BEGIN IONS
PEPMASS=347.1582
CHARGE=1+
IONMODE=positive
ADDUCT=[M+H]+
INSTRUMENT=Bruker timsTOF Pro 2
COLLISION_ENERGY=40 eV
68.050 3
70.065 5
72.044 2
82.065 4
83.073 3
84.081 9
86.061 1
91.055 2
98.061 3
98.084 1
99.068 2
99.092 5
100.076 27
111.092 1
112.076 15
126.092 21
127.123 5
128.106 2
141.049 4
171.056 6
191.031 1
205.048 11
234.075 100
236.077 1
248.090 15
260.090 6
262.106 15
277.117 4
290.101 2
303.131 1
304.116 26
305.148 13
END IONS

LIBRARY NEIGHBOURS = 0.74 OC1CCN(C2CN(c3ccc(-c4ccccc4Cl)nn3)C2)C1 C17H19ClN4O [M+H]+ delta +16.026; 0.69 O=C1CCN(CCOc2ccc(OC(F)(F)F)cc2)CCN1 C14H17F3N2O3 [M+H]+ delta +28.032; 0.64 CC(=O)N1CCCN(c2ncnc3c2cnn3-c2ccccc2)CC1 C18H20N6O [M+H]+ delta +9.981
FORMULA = C16H21F3N2O3
FRAGMENTS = 304.116 C14H17F3NO3+; 234.075 C10H11F3NO2+; 100.076 C5H10NO+
GROUPS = amide; tertiary amine; benzene ring; trifluoromethyl
SMILES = CC(=O)N1CCCN(CCOc2ccc(OC(F)(F)F)cc2)CC1
